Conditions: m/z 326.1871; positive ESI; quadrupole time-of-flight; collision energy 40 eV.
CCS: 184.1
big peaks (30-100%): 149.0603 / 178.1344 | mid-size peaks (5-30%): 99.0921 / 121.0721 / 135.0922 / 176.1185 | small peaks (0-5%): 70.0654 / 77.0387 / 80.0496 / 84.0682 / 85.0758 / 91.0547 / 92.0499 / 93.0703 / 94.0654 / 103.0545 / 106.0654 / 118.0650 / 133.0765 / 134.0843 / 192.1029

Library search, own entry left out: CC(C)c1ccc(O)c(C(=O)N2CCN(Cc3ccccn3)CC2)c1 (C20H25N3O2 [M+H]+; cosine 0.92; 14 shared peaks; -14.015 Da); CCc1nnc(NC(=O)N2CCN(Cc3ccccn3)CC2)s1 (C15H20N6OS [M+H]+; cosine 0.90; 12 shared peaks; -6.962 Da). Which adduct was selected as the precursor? [M+H]+. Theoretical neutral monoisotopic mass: 325.1790. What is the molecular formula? C19H23N3O2. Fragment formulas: 178.1344 C10H16N3+; 176.1185 C10H14N3+; 149.0603 C9H9O2+; 135.0922 C8H11N2+; 99.0921 C5H11N2+. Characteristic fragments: 91.0547 = benzyl/tropylium, 77.0387 = phenyl. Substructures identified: amide; phenol; tertiary amine; benzene ring; pyridine; piperazine. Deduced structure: CCc1ccc(O)c(C(=O)N2CCN(Cc3ccccn3)CC2)c1.
